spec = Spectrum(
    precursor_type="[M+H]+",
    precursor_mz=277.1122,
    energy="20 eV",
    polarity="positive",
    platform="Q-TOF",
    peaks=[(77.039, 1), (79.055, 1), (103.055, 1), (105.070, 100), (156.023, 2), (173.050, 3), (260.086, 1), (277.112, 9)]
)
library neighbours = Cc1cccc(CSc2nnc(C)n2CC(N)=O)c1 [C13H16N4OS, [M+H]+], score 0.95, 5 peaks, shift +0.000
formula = C13H16N4OS
groups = amide, thioether, benzene ring
smiles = Cc1ccccc1CSc1nnc(C)n1CC(N)=O
name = 2-(3-methyl-5-{[(2-methylphenyl)methyl]sulfanyl}-4H-1,2,4-triazol-4-yl)acetamide
